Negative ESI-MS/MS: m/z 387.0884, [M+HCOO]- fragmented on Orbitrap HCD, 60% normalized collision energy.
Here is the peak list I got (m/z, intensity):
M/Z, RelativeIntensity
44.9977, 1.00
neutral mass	342.0902
formula	C16H20Cl2N2O2
precursor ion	C17H21Cl2N2O4-
smiles	CC1OCCC1NC(=O)NC1CC(c2ccc(Cl)c(Cl)c2)C1
